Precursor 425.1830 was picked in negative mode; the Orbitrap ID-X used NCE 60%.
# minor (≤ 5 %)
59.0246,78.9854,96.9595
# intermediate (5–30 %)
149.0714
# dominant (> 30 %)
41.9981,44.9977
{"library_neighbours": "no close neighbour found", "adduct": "[M+HCOO]-", "formula": "C21H24N4O3", "fragments": "149.0714 C8H9N2O-, 59.0246 CH3N2O-, 41.9981 CNO-", "diagnostic_ions": "41.9981 = cyanate", "rdbe": "12", "groups": "amide; lactam; urea; benzene ring", "smiles": "NC(=O)NCc1ccc(C(=O)NCC2CC(=O)N(Cc3ccccc3)C2)cc1"}
